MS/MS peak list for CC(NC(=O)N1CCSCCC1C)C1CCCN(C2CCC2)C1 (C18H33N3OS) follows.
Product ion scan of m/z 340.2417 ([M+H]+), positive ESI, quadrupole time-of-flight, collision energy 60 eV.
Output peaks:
104.0169  100.0
155.1182  37.1
98.0968  33.5
209.1655  28.0
116.0166  25.7
112.1125  22.3
87.0266  21.1
115.0576  17.9
88.0220  14.4
70.0656  11.4
167.1179  10.7
132.0843  10.4
